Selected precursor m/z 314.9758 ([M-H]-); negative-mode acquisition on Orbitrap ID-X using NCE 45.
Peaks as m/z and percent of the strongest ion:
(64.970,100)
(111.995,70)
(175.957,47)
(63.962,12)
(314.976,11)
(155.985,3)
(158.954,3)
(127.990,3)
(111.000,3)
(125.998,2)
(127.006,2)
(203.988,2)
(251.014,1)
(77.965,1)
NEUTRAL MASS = 315.9840
PRECURSOR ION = C12H9Cl2N2O2S-
FRAGMENTS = 175.957 C5H3ClNO2S-; 111.995 C5H3ClN-; 64.970 HO2S-; 63.962 O2S-
FORMULA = C12H10Cl2N2O2S
SMILES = O=S(=O)(NCc1ccc(Cl)cc1)c1ccc(Cl)nc1
